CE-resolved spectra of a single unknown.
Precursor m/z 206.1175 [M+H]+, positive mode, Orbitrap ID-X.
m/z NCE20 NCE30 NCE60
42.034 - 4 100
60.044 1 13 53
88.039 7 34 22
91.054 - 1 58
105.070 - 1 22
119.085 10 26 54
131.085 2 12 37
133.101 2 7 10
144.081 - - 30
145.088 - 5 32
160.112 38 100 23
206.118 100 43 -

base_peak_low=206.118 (C12H16NO2+); base_peak_high=42.034 (C2H4N+)
fragments	160.112 C11H14N+; 145.088 C10H11N+; 144.081 C10H10N+; 133.101 C10H13+; 131.085 C10H11+; 119.085 C9H11+; 105.070 C8H9+; 91.054 C7H7+
formula	C12H15NO2
smiles	Cc1cccc2c1CCN(CC(=O)O)C2
